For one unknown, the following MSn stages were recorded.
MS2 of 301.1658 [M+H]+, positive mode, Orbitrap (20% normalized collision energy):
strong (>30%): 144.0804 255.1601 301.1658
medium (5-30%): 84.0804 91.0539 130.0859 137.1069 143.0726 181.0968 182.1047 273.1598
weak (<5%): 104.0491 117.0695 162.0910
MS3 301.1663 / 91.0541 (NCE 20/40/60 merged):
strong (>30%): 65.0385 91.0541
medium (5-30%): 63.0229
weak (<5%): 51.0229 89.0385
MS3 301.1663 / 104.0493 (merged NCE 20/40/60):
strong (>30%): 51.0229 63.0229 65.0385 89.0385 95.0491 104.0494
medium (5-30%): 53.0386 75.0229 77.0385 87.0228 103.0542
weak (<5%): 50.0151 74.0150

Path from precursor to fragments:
C16H21N4O2+, minus C9H14N4O2 gives C7H7+
C16H21N4O2+, minus C9H15N3O2 gives C7H6N+
- Assigned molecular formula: C16H20N4O2
- Give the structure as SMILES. O=C(O)C1CCCCN1Cc1cn(Cc2ccccc2)nn1
